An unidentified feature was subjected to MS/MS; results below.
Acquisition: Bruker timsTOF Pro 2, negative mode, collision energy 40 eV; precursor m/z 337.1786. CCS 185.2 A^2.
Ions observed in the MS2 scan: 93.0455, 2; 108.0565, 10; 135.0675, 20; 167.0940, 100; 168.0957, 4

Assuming [M-H]-, what neutral mass results? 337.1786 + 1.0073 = 338.1859 Da.
Accurate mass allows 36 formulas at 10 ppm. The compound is C18H22N6O (+1.1 ppm, 11 rings plus double bonds).
Observed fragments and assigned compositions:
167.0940 C7H11N4O-, loss of C11H10N2
135.0675 C6H7N4-, loss of C12H14N2O
108.0565 C5H6N3-, loss of C13H15N3O
Everything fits COC1CN(Cc2cn[nH]c2-c2cccc(C)c2)CC1c1c[nH]nn1, a C18H22N6O molecule.
